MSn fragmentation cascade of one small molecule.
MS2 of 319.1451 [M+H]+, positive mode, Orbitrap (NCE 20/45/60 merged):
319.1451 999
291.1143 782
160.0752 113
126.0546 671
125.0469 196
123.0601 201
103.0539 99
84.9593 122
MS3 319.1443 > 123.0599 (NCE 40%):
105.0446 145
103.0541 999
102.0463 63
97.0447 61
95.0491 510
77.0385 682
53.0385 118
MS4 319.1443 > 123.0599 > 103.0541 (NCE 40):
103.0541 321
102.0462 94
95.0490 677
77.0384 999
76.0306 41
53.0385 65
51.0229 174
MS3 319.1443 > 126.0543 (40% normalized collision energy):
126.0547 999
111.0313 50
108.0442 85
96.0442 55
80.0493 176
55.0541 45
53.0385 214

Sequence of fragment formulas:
C17H20FN2O3+ -(C9H12N2O3)-> C8H8F+ -(FH)-> C8H7+
C17H20FN2O3+ -(C11H12FNO)-> C6H8NO2+
Molecular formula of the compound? C17H19FN2O3
What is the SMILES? CCOc1cn(C)c(C(=O)NCCc2ccc(F)cc2)cc1=O
